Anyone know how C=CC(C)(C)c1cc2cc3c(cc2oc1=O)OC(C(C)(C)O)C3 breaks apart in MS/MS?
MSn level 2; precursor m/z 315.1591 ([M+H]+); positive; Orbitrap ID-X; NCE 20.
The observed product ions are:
peakList <- data.frame(mz = c(259.0967, 273.1126, 315.1596),
  intensity = c(15, 8, 100),
  ion = c(NA, "C16H17O4+", "C19H23O4+"))
